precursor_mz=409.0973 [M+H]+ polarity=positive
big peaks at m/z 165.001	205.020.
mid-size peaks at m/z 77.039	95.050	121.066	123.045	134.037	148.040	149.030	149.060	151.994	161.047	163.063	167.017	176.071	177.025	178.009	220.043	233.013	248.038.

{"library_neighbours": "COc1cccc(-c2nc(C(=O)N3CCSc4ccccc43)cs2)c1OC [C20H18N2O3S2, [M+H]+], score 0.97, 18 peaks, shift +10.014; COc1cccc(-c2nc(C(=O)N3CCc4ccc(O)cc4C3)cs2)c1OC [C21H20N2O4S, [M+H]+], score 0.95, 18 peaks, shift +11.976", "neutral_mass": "408.0892", "formula": "C20H16N4O4S", "precursor_ion": "C20H17N4O4S+", "smiles": "COc1cccc(-c2nc(C(=O)Nc3cccc(-c4nnco4)c3)cs2)c1OC", "instrument": "Bruker timsTOF Pro 2", "collision_energy": "60 eV", "ccs": "199.2"}
